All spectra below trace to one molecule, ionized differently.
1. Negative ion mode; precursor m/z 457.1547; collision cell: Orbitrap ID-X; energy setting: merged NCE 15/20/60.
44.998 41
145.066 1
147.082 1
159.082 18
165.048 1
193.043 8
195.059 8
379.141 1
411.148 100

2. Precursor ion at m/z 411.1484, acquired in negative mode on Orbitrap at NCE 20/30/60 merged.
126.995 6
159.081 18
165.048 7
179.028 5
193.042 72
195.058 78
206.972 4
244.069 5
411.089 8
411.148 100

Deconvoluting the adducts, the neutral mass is 412.1565 from 457.1547 as [M+HCOO]-; 412.1557 from 411.1484 as [M-H]-.
FORMULA: C23H25ClN2O3
FRAGMENTS: from the [M-H]- precursor, 195.058 C11H12ClO-; 193.042 C11H10ClO-; 179.028 C10H8ClO-; 165.048 C10H10Cl-; 159.081 C11H11O-
SMILES: CN1C(=O)CCc2cc(C(=O)NCC3(c4ccc(Cl)cc4)CCOCC3)ccc21
